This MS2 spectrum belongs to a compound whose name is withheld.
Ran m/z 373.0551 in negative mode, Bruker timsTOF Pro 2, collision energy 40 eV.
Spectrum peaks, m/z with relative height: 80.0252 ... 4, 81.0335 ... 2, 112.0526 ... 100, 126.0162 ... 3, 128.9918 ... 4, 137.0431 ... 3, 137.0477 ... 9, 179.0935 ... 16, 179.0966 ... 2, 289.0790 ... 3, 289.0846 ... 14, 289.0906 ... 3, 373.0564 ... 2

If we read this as [M-H]-, the neutral should be 373.0551 + 1.0073 = 374.0624 Da.
Elemental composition C14H16ClFN4O3S (+2.2 ppm, RDBE 8), picked from 188 formulas within 10 ppm.
Sub-formulas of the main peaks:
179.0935 C8H11N4O-, loss of C6H4ClFO2S
128.9918 C6H3ClF-, loss of C8H12N4O3S
80.0252 C3H2N3-, loss of C11H13ClFNO3S
Fragment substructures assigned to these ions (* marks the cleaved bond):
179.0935 *NC1CCCn2nc(COC)nc21
128.9918 *c1c(F)cccc1Cl
This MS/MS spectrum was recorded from COCc1nc2n(n1)CCCC2NS(=O)(=O)c1c(F)cccc1Cl, which has the formula C14H16ClFN4O3S.
